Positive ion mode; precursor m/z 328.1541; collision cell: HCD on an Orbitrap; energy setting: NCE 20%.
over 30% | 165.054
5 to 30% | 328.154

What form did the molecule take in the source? [M+H]+. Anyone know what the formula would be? C19H21NO4. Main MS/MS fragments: 165.054 C9H9O3+. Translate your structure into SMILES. COc1cccc(C(=O)NCC2Cc3ccccc3CO2)c1OC.
